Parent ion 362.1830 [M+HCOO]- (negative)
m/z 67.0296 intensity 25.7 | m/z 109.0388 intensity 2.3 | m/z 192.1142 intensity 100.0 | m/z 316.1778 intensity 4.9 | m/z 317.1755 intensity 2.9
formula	C16H23N5O2
fragments	316.1778 C16H22N5O2-; 192.1142 C10H14N3O-; 67.0296 C3H3N2-
neutral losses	CH2O2 (formic acid from the adduct) to 316.1778
groups	amide, imidazole
smiles	c1(CC)noc(CCCC(=O)NC2CCCC2n2ccnc2)n1
instrument	Bruker timsTOF Pro 2
collision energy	40 eV
ccs	203.0
